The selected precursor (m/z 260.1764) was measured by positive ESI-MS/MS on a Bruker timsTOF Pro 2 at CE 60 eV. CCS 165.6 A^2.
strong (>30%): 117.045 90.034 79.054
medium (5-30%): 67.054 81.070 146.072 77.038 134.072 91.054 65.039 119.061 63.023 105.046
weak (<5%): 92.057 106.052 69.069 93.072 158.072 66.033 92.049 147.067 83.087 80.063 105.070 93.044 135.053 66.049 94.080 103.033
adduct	[M+H]+
neutral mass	259.1685
precursor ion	C15H22N3O+
fragments	117.045 C7H5N2+, 90.034 C6H4N+, 79.054 C6H7+
formula	C15H21N3O
rdbe	7
groups	nitrile; pyridine
smiles	Cc1nc(NCC2CCOC(C)(C)C2)ccc1C#N
